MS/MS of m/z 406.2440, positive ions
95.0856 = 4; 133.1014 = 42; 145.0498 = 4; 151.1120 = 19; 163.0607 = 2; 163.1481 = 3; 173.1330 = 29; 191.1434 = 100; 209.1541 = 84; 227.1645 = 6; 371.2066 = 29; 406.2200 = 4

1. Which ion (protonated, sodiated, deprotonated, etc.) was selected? [M+NH4]+
2. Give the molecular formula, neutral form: C19H32O8
3. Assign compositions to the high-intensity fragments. 371.2066 C19H31O7+; 227.1645 C13H23O3+; 209.1541 C13H21O2+; 191.1434 C13H19O+; 173.1330 C13H17+; 151.1120 C10H15O+; 145.0498 C6H9O4+; 133.1014 C10H13+
4. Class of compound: Lipids and lipid-like molecules > Prenol lipids > Terpene glycosides
5. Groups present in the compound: ketone; alcohol; glycoside
6. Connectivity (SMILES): CC(=O)CCC1=C(C)C(OC2OC(CO)C(O)C(O)C2O)C(O)CC1(C)C
7. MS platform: Orbitrap ID-X
8. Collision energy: NCE 15
